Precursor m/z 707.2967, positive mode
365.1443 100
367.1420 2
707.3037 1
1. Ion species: [2M+Na]+
2. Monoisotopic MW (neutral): 342.1548
3. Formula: C15H26N4OS2
4. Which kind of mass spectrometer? Bruker timsTOF Pro 2
5. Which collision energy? 20 eV
6. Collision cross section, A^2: 265.8
